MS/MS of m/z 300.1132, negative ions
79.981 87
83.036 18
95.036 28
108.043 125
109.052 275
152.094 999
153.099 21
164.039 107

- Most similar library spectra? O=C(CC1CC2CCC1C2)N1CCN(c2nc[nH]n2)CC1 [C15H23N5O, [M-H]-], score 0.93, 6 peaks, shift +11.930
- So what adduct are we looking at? [M-H]-
- Formulas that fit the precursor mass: C11H19N5O3S (-1.3 ppm), C12H25Cl2NO3 (-2.2 ppm), C8H17F2N5O5 (+2.3 ppm), C14H15N5O3 (+9.9 ppm); 34 CHNOPSFCl formulas within 10 ppm
- Molecular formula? C11H19N5O3S
- RDBE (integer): 5
- SMILES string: O=S(=O)(CC1CCOC1)N1CCN(c2nc[nH]n2)CC1
- MS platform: Bruker timsTOF Pro 2
- CE: 40 eV
- CCS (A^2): 186.1
